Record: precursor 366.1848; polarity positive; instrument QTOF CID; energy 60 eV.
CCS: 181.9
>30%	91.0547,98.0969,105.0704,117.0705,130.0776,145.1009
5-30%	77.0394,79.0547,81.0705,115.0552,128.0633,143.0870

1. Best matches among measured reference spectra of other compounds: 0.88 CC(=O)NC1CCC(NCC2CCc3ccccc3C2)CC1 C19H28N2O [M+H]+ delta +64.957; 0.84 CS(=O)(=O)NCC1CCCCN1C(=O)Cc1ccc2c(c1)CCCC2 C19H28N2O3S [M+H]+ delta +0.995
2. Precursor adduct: [M+H]+
3. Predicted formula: C18H27N3O3S
4. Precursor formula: C18H28N3O3S+
5. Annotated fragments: 145.1009 C11H13+, 117.0705 C9H9+, 98.0969 C6H12N+
6. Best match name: 4-(sulfamoylmethyl)-N-[(1,2,3,4-tetrahydronaphthalen-1-yl)methyl]piperidine-1-carboxamide
7. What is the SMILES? C1(CS(N)(=O)=O)CCN(C(=O)NCC2CCCc3ccccc32)CC1
